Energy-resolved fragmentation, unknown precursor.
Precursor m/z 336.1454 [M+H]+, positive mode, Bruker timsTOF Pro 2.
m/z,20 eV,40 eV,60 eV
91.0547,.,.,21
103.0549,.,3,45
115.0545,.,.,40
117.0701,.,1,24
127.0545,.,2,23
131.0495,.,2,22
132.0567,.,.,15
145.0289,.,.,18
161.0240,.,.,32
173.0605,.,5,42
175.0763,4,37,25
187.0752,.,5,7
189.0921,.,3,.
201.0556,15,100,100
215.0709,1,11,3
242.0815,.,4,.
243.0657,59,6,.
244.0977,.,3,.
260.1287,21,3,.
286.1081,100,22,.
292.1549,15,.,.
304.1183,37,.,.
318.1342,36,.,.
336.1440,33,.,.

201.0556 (C12H9O3+) becomes the base peak at high energy, while 286.1081 (C16H16NO4+) holds that role at low energy.
formula: C17H21NO6
smiles: COCCN1C(=O)CCC(C(=O)O)C1c1cccc2c1OCCO2
